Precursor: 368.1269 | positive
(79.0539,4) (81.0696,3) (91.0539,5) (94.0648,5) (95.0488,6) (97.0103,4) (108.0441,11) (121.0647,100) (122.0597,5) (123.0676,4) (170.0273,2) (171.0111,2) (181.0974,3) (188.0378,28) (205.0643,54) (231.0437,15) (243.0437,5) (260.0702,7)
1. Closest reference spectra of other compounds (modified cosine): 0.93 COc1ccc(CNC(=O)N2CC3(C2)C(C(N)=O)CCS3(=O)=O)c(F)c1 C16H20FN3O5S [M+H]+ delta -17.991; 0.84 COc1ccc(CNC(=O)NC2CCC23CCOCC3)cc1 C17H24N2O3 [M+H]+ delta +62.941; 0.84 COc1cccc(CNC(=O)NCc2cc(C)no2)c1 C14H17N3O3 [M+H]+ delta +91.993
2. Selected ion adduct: [M+H]+
3. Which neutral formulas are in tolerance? C17H14FN7O2 (+0.9 ppm), C16H21N3O5S (-1.5 ppm), C12H17F4N7S (-1.6 ppm), C22H19F2NS (-2.7 ppm); 50 CHNOPSFCl formulas within 5 ppm
4. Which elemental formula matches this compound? C16H21N3O5S
5. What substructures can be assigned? amide, sulfone, methoxy, urea, benzene ring
6. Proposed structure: COc1ccc(CNC(=O)N2CC3(C2)C(C(N)=O)CCS3(=O)=O)cc1
7. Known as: N2-[(4-methoxyphenyl)methyl]-5,5-dioxo-5lambda6-thia-2-azaspiro[3.4]octane-2,8-dicarboxamide
8. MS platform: Orbitrap ID-X
9. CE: stepped or merged NCE 15/20/60
